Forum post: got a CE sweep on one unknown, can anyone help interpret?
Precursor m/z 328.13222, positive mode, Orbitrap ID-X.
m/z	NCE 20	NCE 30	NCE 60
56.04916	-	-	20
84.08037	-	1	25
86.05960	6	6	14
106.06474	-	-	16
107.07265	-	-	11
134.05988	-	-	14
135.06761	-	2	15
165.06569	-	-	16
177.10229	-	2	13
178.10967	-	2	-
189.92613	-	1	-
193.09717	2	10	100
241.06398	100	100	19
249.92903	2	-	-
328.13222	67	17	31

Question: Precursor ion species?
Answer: [M+H]+
Question: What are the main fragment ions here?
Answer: 241.06398 C10H13N2O3S+; 177.10229 C10H13N2O+; 135.06761 C8H9NO+; 134.05988 C8H8NO+; 107.07265 C7H9N+; 106.06474 C7H8N+; 86.05960 C4H8NO+; 84.08037 C5H10N+
Question: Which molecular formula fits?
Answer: C14H21N3O4S
Question: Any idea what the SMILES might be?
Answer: CCN1CCCn2cc(S(=O)(=O)N3CCOCC3)cc2C1=O
Question: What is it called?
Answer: 2-ETHYL-8-(MORPHOLINE-4-SULFONYL)-1H,2H,3H,4H,5H-PYRROLO[1,2-A][1,4]DIAZEPIN-1-ONE
